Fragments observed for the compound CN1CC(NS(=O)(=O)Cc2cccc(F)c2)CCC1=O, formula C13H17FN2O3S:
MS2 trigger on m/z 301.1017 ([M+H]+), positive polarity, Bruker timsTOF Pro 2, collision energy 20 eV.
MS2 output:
Peak m/z intensidade atribuição
1 301.1021 862 C13H18FN2O3S+
2 237.1403 267
3 206.0982 117
4 127.0868 20 C6H11N2O+
5 112.0765 82 C6H10NO+
6 109.0460 999 C7H6F+
CCS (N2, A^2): 163.1
